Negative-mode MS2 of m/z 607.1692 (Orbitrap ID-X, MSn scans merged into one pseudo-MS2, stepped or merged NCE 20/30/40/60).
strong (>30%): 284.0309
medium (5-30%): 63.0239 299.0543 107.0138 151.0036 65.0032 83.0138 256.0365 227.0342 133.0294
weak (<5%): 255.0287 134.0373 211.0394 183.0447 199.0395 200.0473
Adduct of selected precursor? [M-H]-. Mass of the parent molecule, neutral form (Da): 608.1741. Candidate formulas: C21H34FN8O6PS2 (+0.1 ppm), C40H29ClO4 (+1.7 ppm), C36H27F3N2O2S (+3.2 ppm), C28H32O15 (+3.9 ppm), C20H31F3N4O14 (-4.0 ppm); 459 CHNOPSFCl formulas within 5 ppm. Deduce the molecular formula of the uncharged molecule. C28H32O15. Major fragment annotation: 299.0543 C16H11O6-; 284.0309 C15H8O6-; 63.0239 C5H3-. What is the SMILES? COc1cc(-c2cc(=O)c3c(O)cc(OC4OC(CO)C(O)C(O)C4OC4OC(C)C(O)C(O)C4O)cc3o2)ccc1O. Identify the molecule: 7-O-[alpha-L-rhamnosyl-(1->2)-beta-D-glucosyl]chrysoeriol. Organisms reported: Morinda morindoides.
